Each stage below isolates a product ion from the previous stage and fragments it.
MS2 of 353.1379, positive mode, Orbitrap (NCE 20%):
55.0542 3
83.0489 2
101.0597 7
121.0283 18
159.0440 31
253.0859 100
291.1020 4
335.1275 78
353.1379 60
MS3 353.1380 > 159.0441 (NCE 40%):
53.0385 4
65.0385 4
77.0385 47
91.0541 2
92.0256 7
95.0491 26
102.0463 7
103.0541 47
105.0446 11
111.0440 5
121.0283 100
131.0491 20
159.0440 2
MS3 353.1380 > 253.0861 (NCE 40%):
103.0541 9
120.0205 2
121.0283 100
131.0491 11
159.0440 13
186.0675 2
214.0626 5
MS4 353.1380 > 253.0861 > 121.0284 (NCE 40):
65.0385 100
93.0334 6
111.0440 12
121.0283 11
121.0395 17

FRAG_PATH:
C21H21O5+ -(C11H14O3)-> C10H7O2+
C21H21O5+ -(C5H8O2)-> C16H13O3+ -(C9H8O)-> C7H5O2+
1. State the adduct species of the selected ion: [M+H]+
2. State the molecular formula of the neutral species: C21H20O5
3. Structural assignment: C(=O)(c1ccc(OCC#C)cc1)c1ccc(OCCCCC(=O)O)cc1
